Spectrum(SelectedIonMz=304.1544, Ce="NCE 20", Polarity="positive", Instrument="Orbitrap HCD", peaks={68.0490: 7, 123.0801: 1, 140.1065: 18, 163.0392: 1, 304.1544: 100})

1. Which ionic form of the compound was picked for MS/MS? [M+H]+
2. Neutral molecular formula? C17H21NO4
3. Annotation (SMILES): COC(=O)c1ccc(C(=O)N2C3CCC2CC(OC)C3)cc1
